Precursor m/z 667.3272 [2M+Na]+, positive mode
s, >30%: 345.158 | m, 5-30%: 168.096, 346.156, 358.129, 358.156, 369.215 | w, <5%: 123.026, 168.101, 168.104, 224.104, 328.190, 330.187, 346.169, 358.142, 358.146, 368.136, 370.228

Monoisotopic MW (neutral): 322.1681. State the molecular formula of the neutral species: C20H22N2O2. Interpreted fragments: 345.158 C20H22N2NaO2+. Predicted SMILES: Cc1ccccc1C(=O)NCC(=O)NCc1ccc(C2CC2)cc1. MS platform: Bruker timsTOF Pro 2. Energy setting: stepped 20/40/60 eV.
